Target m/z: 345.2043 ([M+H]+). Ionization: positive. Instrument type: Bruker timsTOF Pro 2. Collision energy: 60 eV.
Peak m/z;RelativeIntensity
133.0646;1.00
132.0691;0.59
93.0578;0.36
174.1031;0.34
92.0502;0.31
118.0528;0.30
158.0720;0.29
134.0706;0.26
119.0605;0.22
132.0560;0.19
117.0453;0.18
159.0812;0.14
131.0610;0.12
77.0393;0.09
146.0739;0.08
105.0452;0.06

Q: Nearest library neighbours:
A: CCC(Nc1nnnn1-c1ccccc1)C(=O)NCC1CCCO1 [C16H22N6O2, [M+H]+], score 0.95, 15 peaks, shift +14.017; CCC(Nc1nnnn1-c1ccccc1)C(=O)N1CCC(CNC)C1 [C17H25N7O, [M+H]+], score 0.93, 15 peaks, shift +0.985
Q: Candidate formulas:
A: C12H27F3N6S (+0.1 ppm), C14H25FN6O3 (-0.6 ppm), C17H24N6O2 (+2.8 ppm), C12H30FN4O4P (-5.4 ppm); 38 CHNOPSFCl formulas within 10 ppm
Q: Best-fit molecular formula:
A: C17H24N6O2
Q: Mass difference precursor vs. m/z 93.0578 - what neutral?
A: C11H18N5O2
Q: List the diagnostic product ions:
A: 77.0393 = phenyl
Q: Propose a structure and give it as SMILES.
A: CCC(Nc1nnnn1-c1ccccc1)C(=O)N1CCOC(C)(C)C1
